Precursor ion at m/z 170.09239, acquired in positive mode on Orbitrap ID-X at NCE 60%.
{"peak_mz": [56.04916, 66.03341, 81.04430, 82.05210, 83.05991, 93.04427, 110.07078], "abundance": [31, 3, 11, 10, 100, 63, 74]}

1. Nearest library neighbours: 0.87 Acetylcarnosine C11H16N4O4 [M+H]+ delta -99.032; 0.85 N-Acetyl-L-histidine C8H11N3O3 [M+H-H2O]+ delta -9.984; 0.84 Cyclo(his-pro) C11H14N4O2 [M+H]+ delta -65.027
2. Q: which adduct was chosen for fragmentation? [M+H]+
3. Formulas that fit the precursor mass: C7H11N3O2 (-0.1 ppm)
4. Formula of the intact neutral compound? C7H11N3O2
5. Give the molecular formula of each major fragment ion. 110.07078 C5H8N3+; 93.04427 C5H5N2+; 83.05991 C4H7N2+
6. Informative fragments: 110.07078 = histidine immonium
7. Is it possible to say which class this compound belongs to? Organic acids and derivatives > Carboxylic acids and derivatives
8. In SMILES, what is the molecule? COC(=O)C(N)Cc1cnc[nH]1
9. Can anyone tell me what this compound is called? Histidine methyl ester
